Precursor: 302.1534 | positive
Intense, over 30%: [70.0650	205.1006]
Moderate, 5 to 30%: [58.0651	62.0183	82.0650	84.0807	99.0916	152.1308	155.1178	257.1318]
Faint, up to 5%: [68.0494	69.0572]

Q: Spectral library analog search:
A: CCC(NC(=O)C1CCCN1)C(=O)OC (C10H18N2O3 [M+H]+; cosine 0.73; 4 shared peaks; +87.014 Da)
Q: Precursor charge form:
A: [M+H]+
Q: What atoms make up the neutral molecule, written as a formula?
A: C13H23N3O3S
Q: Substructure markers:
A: 84.0807 = tetrahydropyridinium (piperidine type)
Q: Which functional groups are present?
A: lactam; tertiary amine; sulfonamide
Q: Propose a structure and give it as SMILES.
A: O=C1NCCCC1N1CCCN(S(=O)(=O)C2CC2)CC1
Q: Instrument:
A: Orbitrap ID-X
Q: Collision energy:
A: NCE 60
